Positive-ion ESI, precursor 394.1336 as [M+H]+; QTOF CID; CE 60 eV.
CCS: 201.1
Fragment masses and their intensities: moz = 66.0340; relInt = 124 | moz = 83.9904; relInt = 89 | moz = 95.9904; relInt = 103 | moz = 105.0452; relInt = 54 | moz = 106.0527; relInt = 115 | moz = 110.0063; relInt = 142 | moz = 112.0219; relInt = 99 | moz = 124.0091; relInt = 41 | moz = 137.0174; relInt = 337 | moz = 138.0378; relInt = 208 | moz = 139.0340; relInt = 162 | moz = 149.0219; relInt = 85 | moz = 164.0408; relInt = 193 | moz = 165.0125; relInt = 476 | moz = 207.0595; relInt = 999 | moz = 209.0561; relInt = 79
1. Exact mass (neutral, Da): 393.1259
2. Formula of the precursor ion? C20H20N5O2S+
3. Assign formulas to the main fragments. 207.0595 C10H11N2OS+, 165.0125 C7H5N2OS+, 164.0408 C8H8N2S+, 139.0340 C6H7N2S+, 137.0174 C6H5N2S+
4. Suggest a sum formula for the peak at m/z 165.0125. C7H5N2OS+
5. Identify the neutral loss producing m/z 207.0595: C10H9N3O
6. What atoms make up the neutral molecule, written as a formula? C20H19N5O2S
7. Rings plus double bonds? 14
8. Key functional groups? amide, benzene ring, thiophene, pyrazole
9. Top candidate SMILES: CC(C)c1nn(C)c2sc(C(=O)Nc3cccc(Oc4cccnn4)c3)cc12
